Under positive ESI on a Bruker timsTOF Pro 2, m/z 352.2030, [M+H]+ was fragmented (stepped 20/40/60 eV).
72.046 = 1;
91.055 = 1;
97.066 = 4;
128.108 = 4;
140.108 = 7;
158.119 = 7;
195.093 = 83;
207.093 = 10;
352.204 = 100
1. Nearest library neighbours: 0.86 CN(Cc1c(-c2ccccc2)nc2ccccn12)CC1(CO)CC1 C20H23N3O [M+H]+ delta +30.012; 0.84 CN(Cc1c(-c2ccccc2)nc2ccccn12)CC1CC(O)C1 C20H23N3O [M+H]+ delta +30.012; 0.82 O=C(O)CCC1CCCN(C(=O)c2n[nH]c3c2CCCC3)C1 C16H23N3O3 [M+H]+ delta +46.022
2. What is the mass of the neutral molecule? 351.1947
3. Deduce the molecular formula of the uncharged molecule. C21H25N3O2
4. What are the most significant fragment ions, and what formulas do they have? 207.093 C14H11N2+; 195.093 C13H11N2+; 158.119 C8H16NO2+; 140.108 C8H14NO+; 128.108 C7H14NO+; 97.066 C6H9O+
5. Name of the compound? 4-{[methyl({2-phenylimidazo[1,2-a]pyridin-3-yl}methyl)amino]methyl}oxan-4-ol
6. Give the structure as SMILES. CN(Cc1c(-c2ccccc2)nc2ccccn12)CC1(O)CCOCC1
